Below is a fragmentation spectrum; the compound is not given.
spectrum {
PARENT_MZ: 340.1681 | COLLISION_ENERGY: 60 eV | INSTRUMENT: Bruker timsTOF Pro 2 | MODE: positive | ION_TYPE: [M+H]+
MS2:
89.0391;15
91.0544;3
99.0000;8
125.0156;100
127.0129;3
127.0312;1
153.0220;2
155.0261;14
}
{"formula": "C18H26ClNO3", "smiles": "C1OCCC(C)(O)C1C1CCCN1Cc1ccc(Cl)cc1OC"}
